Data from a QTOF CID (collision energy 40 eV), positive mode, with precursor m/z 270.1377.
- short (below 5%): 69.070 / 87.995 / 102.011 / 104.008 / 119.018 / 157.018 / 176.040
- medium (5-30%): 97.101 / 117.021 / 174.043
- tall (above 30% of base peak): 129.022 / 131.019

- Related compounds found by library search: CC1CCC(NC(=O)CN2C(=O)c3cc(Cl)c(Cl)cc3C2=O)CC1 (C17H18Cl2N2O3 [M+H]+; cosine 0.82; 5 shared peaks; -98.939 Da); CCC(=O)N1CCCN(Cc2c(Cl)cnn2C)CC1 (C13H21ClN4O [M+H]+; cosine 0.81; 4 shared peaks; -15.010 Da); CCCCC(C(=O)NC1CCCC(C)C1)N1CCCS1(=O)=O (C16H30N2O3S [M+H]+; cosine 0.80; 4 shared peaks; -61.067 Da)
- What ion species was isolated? [M+H]+
- Candidate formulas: C11H19N5OS (-2.3 ppm), C13H20ClN3O (+3.5 ppm), C6H14F3N9 (-7.4 ppm), C10H24ClN3OS (-9.1 ppm); 17 CHNOPSFCl formulas within 10 ppm
- Deduce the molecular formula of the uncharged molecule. C13H20ClN3O
- What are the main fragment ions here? 174.043 C6H9ClN3O+, 129.022 C5H6ClN2+, 117.021 C4H6ClN2+, 97.101 C7H13+, 69.070 C5H9+
- Best-matching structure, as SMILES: Cc1c(Cl)cnn1CC(=O)NC1CCCCC1C
